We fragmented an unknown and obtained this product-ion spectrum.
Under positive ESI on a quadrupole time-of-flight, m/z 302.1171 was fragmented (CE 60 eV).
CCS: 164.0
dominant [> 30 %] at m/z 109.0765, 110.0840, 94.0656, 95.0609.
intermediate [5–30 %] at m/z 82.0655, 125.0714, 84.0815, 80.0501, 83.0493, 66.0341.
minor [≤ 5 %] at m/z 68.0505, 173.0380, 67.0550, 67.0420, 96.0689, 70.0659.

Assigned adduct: [M+H]+. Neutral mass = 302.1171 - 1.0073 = 301.1098 Da.
Mass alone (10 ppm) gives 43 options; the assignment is C12H19N3O4S, error +0.7 ppm, RDBE 5.
Peak-by-peak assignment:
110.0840 C6H10N2+, loss of C6H10NO4S
109.0765 C6H9N2+, loss of C6H11NO4S
95.0609 C5H7N2+, loss of C7H13NO4S
94.0656 C6H8N+, loss of C6H12N2O4S
82.0655 C5H8N+, loss of C7H12N2O4S
So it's C1(C(=O)O)CN(S(=O)(=O)c2c(C)nn(C)c2C)CC1C, which fits C12H19N3O4S.
